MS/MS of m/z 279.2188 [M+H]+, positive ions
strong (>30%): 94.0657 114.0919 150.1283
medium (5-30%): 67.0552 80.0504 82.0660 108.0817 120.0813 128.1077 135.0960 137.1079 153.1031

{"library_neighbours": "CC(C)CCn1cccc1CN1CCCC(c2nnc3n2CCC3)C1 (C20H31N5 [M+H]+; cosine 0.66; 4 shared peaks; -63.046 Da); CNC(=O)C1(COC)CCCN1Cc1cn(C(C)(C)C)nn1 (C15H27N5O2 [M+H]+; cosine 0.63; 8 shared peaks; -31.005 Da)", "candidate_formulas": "C15H26N4O (+3.1 ppm), C14H30O5 (+7.9 ppm), C8H23FN10 (+8.6 ppm), C12H30N4OS (-9.0 ppm); 7 CHNOPSFCl formulas within 10 ppm", "formula": "C15H26N4O", "fragments": "114.0919 C6H12NO+; 94.0657 C6H8N+; 82.0660 C5H8N+; 80.0504 C5H6N+; 67.0552 C5H7+", "rdbe": "5", "name": "1-{[1-(3,3-dimethylcyclopentyl)-1H-1,2,3-triazol-4-yl]methyl}piperidin-4-ol", "smiles": "CC1(C)CCC(n2cc(CN3CCC(O)CC3)nn2)C1", "instrument": "Bruker timsTOF Pro 2", "collision_energy": "40 eV", "ccs": "176.5"}
